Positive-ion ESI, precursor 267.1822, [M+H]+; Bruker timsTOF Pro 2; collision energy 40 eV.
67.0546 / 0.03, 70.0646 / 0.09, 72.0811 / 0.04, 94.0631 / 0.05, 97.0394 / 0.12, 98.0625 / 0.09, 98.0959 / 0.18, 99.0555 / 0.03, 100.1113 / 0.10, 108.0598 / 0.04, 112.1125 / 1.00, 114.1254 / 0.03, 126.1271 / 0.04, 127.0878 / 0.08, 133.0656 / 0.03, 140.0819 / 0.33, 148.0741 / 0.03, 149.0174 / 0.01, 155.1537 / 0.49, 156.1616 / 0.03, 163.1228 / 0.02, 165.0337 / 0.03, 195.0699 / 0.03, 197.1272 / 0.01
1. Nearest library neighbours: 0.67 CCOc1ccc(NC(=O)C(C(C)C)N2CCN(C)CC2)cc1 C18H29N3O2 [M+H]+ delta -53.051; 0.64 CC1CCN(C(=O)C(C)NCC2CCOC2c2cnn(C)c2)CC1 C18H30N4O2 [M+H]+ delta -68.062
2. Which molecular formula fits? C13H22N4O2
3. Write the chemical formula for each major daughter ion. 155.1537 C9H19N2+, 140.0819 C6H10N3O+, 127.0878 C6H11N2O+, 112.1125 C7H14N+, 100.1113 C6H14N+, 98.0959 C6H12N+, 97.0394 C4H5N2O+, 70.0646 C4H8N+
4. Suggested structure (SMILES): Cc1nnc(CN2CCCNC(=O)C2CC(C)C)o1
